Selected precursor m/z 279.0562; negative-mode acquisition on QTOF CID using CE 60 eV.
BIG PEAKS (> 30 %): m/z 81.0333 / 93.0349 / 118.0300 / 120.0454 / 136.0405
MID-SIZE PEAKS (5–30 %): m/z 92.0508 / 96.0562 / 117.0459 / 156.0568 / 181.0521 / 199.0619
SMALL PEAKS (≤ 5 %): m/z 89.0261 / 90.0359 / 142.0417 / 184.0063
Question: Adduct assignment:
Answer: [M-H]-
Question: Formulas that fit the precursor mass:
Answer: C11H18ClO4P (+1.3 ppm), C11H12N4O3S (+1.7 ppm), C8H16ClF3N2OS (+3.9 ppm), C11H12F4N2S (-8.1 ppm); 43 CHNOPSFCl formulas within 10 ppm
Question: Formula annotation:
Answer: C11H12N4O3S
Question: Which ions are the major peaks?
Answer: 120.0454 C7H6NO-, 118.0300 C7H4NO-, 96.0562 C4H6N3-
Question: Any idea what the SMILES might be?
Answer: Cn1ccc(NS(=O)(=O)c2ccc(C(N)=O)cc2)n1
Question: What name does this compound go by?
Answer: 4-[(1-methyl-1H-pyrazol-3-yl)sulfamoyl]benzamide
